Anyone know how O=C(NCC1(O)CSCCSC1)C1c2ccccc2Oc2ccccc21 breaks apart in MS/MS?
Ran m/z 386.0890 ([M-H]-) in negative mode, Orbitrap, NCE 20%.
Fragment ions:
[41.9980, 114],[58.9955, 29],[160.0251, 32],[181.0649, 999],[204.0146, 796]
